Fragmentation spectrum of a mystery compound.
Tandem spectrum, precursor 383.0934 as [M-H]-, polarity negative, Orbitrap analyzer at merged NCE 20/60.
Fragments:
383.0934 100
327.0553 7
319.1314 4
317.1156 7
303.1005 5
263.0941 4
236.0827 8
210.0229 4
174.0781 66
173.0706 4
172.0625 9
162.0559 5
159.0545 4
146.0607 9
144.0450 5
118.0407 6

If [M-H]- is correct, the neutral compound is 383.0934 + 1.0073 = 384.1007 Da.
We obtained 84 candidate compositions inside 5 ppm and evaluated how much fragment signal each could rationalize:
C15H10F2N10O -0.1 ppm, 86%
C17H16N6O3S +0.6 ppm, 100%
C10H22ClN8O2PS -1.5 ppm, 95%
C14H17FN6O4S -2.4 ppm, 100%
Tie-break: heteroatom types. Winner C17H16N6O3S (+0.6 ppm, RDBE 13); runner-up C14H17FN6O4S needs more element kinds.
Interpreting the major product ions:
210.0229 C9H8NO3S-, loss of C8H7N5
174.0781 C8H8N5-, loss of C9H7NO3S
172.0625 C8H6N5-, loss of C9H9NO3S
146.0607 C9H8NO-, loss of C8H7N5O2S
Fragment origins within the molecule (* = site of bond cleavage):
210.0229 *S(=O)(=O)c1ccc2c(c1)CCC(=O)N2
174.0781 *Nc1cncc(-c2nncn2C)c1
172.0625 *Nc1cncc(-c2nncn2C)c1
146.0607 *c1ccc2c(c1)CCC(=O)N2
Answer: N-[5-(4-methyl-4H-1,2,4-triazol-3-yl)pyridin-3-yl]-2-oxo-1,2,3,4-tetrahydroquinoline-6-sulfonamide; C17H16N6O3S; Cn1cnnc1-c1cncc(NS(=O)(=O)c2ccc3c(c2)CCC(=O)N3)c1
